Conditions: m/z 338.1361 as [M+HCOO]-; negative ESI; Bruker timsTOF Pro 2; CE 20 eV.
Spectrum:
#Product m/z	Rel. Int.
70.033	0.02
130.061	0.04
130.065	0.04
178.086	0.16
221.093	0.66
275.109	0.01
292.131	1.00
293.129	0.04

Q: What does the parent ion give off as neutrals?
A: CH2O2 (formic acid from the adduct) to 292.131
Q: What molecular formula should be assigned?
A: C14H19N3O4
Q: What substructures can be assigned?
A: amide; methoxy; urea; benzene ring
Q: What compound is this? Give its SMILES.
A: COc1cccc2c1OCC(NC(=O)NCCC(N)=O)C2
